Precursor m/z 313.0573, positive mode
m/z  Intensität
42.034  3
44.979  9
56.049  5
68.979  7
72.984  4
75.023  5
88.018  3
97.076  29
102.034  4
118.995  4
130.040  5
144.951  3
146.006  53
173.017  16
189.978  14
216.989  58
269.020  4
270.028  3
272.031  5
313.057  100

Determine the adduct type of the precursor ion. [M+H]+
Composition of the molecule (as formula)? C15H12N4S2
Assign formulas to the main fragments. 216.989 C10H5N2S2+; 97.076 C5H9N2+
Candidate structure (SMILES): Cc1cc(C)n(-c2ncnc3scc(-c4cccs4)c23)n1
MS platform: Orbitrap ID-X, MSn scans merged into one pseudo-MS2
Energy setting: stepped or merged NCE 20/40/45/60
